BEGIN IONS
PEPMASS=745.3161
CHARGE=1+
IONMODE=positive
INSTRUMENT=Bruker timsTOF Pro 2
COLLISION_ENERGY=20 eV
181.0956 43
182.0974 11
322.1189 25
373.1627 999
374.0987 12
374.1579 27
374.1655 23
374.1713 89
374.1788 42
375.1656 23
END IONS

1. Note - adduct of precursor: [2M+H]+
2. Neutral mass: 372.1546
3. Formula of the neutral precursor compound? C17H20N6O4
